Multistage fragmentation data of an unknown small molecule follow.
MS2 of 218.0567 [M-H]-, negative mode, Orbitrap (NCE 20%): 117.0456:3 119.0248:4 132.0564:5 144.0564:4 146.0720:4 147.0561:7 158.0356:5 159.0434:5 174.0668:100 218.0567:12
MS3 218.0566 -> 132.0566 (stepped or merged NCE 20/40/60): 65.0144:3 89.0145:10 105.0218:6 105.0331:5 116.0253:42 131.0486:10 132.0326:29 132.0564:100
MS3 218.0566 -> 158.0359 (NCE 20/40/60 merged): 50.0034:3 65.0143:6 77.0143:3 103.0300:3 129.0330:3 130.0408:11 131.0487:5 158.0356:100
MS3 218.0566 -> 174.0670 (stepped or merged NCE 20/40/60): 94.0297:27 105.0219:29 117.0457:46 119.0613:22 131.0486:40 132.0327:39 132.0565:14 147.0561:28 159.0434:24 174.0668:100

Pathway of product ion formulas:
C10H8N3O3- -(C3H2O3)-> C7H6N3-
C10H8N3O3- -(C2H4O2)-> C8H4N3O-
C10H8N3O3- -(CO2)-> C9H8N3O-
Formula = C10H9N3O3
Smiles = Cn1cc(-n2cc(C(=O)O)ccc2=O)cn1
